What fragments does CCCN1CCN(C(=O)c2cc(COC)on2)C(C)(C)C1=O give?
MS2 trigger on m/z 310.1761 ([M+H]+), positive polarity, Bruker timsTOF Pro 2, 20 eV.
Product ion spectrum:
strong (>30%): 224.1401 [C11H18N3O2+]
medium (5-30%): 154.1232 [C9H16NO+] 183.0769 [C8H11N2O3+] 225.1242 [C11H17N2O3+] 240.1347 [C11H18N3O3+] 282.1820 [C14H24N3O3+] 310.1769 [C15H24N3O4+]
weak (<5%): 86.0975 [C5H12N+] 112.0762 [C6H10NO+] 153.1393 [C9H17N2+] 292.1663 [C15H22N3O3+]
CCS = 177.3
